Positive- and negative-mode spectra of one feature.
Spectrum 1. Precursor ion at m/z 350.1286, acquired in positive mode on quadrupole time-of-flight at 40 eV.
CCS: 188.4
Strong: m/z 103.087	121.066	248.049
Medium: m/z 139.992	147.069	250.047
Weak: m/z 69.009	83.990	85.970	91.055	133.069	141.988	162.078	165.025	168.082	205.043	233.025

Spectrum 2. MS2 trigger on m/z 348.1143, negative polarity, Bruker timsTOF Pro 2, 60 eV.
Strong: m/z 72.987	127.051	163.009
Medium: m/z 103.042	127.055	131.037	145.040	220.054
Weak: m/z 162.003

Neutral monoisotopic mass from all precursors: 349.1213 from 350.1286 as [M+H]+, 349.1216 from 348.1143 as [M-H]-.
Which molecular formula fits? C15H19N5O3S. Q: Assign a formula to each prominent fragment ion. from the [M-H]- precursor, 220.054 C10H10N3OS-, 127.051 C5H7N2O2-. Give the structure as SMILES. CCNC(=O)CNC(=O)Nc1nnc(Cc2cccc(OC)c2)s1.
